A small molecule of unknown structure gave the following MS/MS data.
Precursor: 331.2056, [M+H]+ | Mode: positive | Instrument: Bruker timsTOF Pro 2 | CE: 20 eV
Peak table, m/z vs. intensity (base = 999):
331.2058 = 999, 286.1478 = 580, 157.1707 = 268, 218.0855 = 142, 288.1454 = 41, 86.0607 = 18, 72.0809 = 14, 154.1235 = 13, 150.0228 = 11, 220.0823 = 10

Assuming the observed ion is [M+H]+, M is 331.2056 - 1.0073 = 330.1983 Da.
Taking C16H30N2O3S from the 23 candidates at 10 ppm (+1.8 ppm error, RDBE 3).
Fragment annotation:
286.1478 C14H24NO3S+, loss of dimethylamine or ethylamine (C2H7N)
218.0855 C9H16NO3S+, loss of C7H15N
157.1707 C9H21N2+, loss of C7H10O3S
Assign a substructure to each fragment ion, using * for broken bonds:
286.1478 *CCN(C(=O)CS(=O)(=O)C1CCCC1)C1CCCC1
157.1707 *N(CCN(C)C)C1CCCC1
What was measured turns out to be CN(C)CCN(C(=O)CS(=O)(=O)C1CCCC1)C1CCCC1, i.e. C16H30N2O3S.
